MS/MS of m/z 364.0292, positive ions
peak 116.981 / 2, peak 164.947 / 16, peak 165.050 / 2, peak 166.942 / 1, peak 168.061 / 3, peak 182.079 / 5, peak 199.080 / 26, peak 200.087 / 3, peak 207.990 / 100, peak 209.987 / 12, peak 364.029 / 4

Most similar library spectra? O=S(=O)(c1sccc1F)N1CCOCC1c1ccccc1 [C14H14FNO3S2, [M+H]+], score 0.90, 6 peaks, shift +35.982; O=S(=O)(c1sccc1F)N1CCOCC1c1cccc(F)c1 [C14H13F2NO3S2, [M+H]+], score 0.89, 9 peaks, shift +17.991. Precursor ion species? [M+H]+. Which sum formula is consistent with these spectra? C14H12F3NO3S2. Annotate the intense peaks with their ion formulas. 207.990 C6H7FNO2S2+; 199.080 C10H11F2NO+; 164.947 C4H2FO2S2+. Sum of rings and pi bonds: 8. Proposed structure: O1CCN(S(=O)(=O)c2sccc2F)C(c2cc(F)cc(F)c2)C1. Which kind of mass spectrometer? Bruker timsTOF Pro 2. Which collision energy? 20 eV. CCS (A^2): 163.4.
